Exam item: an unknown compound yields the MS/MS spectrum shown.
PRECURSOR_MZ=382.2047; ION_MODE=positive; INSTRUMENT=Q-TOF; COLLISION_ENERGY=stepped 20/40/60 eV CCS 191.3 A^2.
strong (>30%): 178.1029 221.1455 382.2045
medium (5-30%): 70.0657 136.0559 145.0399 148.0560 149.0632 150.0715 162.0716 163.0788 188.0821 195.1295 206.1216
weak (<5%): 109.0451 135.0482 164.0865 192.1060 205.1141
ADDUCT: [M+H]+
NEUTRAL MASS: 381.1965
PRECURSOR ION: C21H25FN5O+
FRAGMENTS: 221.1455 C13H18FN2+, 178.1029 C11H13FN+, 145.0399 C8H5N2O+
FORMULA: C21H24FN5O
RDBE: 12
GROUPS: amide, tertiary amine, aniline nitrogen, benzene ring, piperazine, pyrazole, aryl fluoride
SMILES: CC(NC(=O)c1n[nH]c2ccccc12)c1cc(F)ccc1N1CCN(C)CC1
